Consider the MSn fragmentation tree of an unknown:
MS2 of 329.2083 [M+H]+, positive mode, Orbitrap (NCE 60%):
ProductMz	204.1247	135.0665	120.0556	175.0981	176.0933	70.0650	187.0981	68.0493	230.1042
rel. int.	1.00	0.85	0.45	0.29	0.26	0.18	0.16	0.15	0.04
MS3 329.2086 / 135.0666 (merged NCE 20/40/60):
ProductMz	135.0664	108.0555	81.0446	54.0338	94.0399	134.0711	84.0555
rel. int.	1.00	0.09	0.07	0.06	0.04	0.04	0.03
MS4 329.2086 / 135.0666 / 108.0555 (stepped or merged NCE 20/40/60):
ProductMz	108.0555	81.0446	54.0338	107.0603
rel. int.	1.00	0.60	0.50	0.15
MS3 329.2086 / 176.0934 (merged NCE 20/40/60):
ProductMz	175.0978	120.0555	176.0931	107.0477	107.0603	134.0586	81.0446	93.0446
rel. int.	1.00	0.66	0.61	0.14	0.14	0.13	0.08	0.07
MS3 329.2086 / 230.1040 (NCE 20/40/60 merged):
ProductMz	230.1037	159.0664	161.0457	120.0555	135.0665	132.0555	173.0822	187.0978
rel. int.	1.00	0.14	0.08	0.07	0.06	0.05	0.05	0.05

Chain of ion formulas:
C17H25N6O+, minus C11H18N2O gives C6H7N4+, minus CHN gives C5H6N3+
C17H25N6O+, minus C9H15NO gives C8H10N5+
C17H25N6O+, minus C6H13N gives C11H12N5O+
Formula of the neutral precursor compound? C17H24N6O
Any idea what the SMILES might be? CC1CCCC1NC(=O)N1CCC(Nc2ccc3nccn3n2)C1
